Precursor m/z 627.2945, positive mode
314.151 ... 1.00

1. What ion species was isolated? [2M+H]+
2. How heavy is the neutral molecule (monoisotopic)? 313.1426
3. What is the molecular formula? C17H19N3O3
4. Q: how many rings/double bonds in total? 10
5. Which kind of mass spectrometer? Bruker timsTOF Pro 2
6. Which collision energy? 20 eV
7. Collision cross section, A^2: 246.7
